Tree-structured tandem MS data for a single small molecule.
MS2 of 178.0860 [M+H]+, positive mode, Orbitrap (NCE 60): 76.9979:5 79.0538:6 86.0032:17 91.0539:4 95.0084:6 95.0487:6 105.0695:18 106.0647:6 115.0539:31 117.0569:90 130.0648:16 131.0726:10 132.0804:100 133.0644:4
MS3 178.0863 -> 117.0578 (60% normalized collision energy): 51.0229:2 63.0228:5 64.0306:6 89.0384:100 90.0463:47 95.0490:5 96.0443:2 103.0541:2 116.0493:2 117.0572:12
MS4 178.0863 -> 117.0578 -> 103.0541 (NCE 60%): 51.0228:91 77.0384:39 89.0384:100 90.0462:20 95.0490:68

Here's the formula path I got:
C10H12NO2+ -(C2H5O2)-> C8H7N+ -(N)-> C8H7+
Write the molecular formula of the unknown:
C10H11NO2
Compound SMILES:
O=C(O)C1CCNc2ccccc21
Name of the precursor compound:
1,2,3,4-tetrahydroquinoline-4-carboxylic acid
